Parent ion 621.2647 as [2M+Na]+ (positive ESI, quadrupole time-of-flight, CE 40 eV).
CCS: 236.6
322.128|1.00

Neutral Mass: 299.1382
Formula: C15H17N5O2
Precursor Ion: C30H34N10NaO4+
Rdbe: 10
